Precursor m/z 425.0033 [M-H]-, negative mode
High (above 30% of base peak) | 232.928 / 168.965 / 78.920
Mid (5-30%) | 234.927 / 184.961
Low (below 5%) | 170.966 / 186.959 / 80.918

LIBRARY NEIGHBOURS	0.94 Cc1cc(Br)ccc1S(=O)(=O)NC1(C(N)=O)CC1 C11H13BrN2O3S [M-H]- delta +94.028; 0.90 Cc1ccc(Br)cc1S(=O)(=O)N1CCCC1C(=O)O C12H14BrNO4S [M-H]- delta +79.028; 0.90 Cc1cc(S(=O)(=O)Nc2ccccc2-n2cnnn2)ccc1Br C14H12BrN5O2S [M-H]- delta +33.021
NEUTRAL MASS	426.0110
FORMULA	C14H15BrN6O3S
DIAGNOSTIC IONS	78.920 = bromide
GROUPS	sulfonamide, benzene ring, aryl bromide
SMILES	Cc1nc(Cn2nnc(NS(=O)(=O)c3ccc(Br)c(C)c3)c2C)no1
INSTRUMENT	Bruker timsTOF Pro 2
COLLISION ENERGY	40 eV
CCS	192.2
